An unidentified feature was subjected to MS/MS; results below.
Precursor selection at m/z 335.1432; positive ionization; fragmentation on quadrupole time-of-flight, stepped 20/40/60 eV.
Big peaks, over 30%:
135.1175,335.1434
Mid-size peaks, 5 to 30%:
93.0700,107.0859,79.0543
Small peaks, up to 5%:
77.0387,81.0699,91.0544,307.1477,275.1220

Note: [M+H]+ assumed; M = 335.1432 - 1.0073 = 334.1359 Da.
Mass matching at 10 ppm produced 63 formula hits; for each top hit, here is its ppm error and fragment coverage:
C17H22N2O3S +2.4 ppm, 100%
C22H19FO2 -2.9 ppm, 100%
C13H22N2O8 -5.1 ppm, 100%
Fragment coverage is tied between C17H22N2O3S and C22H19FO2; the assignment is C17H22N2O3S (+2.4 ppm, RDBE 8).
Fragment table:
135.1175 C10H15+, loss of C7H8N2O3S
107.0859 C8H11+, loss of C9H12N2O3S
93.0700 C7H9+, loss of C10H14N2O3S
79.0543 C6H7+, loss of C11H16N2O3S
Which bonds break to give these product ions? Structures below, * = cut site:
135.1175 *C12CC3CC(CC(C3)C1)C2
Structure: COC(=O)Cc1csc(NC(=O)C23CC4CC(CC(C4)C2)C3)n1 (C17H22N2O3S).
